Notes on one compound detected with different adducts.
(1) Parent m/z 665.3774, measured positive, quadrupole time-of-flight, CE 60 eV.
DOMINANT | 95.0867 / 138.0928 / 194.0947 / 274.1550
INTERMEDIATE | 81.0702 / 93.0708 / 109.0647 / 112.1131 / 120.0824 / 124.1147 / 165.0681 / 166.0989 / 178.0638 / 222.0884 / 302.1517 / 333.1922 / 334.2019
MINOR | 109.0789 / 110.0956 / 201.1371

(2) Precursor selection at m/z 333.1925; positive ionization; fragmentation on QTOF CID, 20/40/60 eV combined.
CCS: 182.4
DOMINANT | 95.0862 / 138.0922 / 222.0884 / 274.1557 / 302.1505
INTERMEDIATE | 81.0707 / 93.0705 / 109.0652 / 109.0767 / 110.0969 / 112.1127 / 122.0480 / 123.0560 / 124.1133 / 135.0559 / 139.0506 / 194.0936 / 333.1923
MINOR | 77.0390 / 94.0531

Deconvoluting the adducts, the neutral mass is 332.1851 from 665.3774 as [2M+H]+, 332.1852 from 333.1925 as [M+H]+.
1. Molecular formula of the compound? C17H24N4O3
2. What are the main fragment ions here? from the [2M+H]+ precursor, 302.1517 C16H20N3O3+, 222.0884 C10H12N3O3+, 138.0928 C8H12NO+, 109.0647 C7H9O+, 95.0867 C7H11+
3. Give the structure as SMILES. O=C(C1OCC(=O)N(C)C1c1cnn(C)c1)N1CCC2(CCC2)C1
4. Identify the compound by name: (5S,6R)-6-{6-azaspiro[3.4]octane-6-carbonyl}-4-methyl-5-(1-methyl-1H-pyrazol-4-yl)morpholin-3-one
